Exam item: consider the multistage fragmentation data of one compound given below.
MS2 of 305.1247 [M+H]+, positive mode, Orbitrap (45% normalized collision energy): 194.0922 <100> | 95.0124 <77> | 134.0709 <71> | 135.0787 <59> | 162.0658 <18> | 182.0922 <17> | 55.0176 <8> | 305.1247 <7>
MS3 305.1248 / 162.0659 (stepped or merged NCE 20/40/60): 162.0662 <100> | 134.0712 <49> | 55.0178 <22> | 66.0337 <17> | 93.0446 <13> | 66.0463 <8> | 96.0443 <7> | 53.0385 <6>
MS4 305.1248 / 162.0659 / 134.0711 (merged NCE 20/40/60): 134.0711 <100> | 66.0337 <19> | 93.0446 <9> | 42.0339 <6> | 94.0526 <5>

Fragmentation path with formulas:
C14H17N4O4+, minus C6H9NO3 gives C8H8N3O+, minus CO gives C7H8N3+
1. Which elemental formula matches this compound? C14H16N4O4
2. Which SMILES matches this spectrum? COC(=O)C1CCc2nnc(CNC(=O)c3ccco3)n2C1
